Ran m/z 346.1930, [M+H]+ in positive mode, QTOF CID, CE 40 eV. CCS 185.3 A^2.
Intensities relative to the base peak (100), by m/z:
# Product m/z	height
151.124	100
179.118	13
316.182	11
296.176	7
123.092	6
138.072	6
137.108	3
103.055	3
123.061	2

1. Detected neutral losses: CH2O (formaldehyde) to 316.182
2. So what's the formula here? C19H24FN3O2
3. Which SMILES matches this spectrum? CCc1nn(C)c(CC)c1CC(=O)NC1(c2ccccc2F)COC1
